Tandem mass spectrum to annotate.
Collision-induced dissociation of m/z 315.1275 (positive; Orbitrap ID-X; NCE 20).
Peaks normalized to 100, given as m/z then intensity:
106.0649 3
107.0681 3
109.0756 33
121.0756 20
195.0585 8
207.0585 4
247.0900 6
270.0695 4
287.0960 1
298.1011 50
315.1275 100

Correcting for [M+H]+, the parent compound comes out at 315.1275 - 1.0073 = 314.1202 Da.
Accurate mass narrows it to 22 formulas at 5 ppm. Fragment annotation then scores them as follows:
C16H18N4OS +0.3 ppm, 98%
C15H20ClFN2O2 +1.6 ppm, 98%
C14H20FN2O3P +2.1 ppm, 98%
Tie-break: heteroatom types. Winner C16H18N4OS (+0.3 ppm, RDBE 10); runner-up C15H20ClFN2O2 needs more element kinds.
So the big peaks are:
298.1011 C16H16N3OS+, loss of ammonia (H3N)
270.0695 C14H12N3OS+, loss of C2H7N
247.0900 C13H15N2OS+, loss of C3H4N2
207.0585 C10H11N2OS+, loss of C6H8N2
195.0585 C9H11N2OS+, loss of C7H8N2
121.0756 C7H9N2+, loss of C9H10N2OS
109.0756 C6H9N2+, loss of C10H10N2OS
Candidate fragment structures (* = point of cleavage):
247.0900 *CC1CN(c2nc3ccc(OCC)cc3s2)C1
195.0585 *N(*)c1nc2ccc(OCC)cc2s1
121.0756 *CC(C*)Cn1ccnc1
ID: CCOc1ccc2nc(N3CC(Cn4ccnc4)C3)sc2c1  FORMULA: C16H18N4OS
